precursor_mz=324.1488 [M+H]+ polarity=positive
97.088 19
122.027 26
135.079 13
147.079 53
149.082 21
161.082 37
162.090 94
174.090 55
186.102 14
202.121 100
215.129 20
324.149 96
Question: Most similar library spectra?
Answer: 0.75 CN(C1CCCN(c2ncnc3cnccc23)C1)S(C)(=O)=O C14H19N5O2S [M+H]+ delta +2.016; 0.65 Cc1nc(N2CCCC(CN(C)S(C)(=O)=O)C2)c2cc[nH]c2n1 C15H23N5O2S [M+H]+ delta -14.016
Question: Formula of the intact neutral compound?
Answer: C14H21N5O2S
Question: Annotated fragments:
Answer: 202.121 C11H14N4+, 174.090 C9H10N4+, 162.090 C8H10N4+
Question: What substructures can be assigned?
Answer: sulfonamide, piperidine, pyrazole, pyrimidine
Question: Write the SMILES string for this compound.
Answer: c12ccnn1c(N1CCCC(N(C)S(C)(=O)=O)C1)cc(C)n2
Question: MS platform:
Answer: Orbitrap ID-X
Question: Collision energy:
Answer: 45% (normalized)
